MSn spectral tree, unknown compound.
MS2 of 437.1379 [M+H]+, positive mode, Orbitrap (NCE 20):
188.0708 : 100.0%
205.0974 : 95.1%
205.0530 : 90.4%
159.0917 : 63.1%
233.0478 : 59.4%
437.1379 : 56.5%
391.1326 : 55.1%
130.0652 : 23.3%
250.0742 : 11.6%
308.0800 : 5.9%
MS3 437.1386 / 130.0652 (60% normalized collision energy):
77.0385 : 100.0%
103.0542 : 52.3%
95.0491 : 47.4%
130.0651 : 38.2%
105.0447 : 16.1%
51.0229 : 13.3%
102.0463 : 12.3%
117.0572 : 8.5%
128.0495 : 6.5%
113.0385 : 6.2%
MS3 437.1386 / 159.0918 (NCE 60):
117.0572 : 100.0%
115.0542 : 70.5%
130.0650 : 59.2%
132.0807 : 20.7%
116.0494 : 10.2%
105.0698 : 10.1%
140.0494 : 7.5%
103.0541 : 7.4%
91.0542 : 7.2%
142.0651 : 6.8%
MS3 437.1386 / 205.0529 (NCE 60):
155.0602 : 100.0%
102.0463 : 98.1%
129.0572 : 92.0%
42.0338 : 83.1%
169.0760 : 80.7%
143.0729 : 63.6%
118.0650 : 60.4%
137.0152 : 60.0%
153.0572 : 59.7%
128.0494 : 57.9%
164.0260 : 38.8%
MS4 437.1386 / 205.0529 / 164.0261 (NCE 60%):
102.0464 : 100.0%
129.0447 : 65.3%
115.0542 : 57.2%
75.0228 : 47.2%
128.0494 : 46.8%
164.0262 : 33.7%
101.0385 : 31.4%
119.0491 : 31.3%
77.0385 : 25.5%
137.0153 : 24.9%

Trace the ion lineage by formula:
C23H22ClN4O3+, minus C14H14ClN3O3 gives C9H8N+
C23H22ClN4O3+, minus C13H11ClN2O3 gives C10H11N2+
C23H22ClN4O3+, minus C12H12N2O3 gives C11H10ClN2+, minus C2H3N gives C9H7ClN+
Top-ranked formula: C23H21ClN4O3. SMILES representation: Cc1[nH]nc(-c2ccc(Cl)cc2)c1CC(=O)NC(Cc1c[nH]c2ccccc12)C(=O)O.
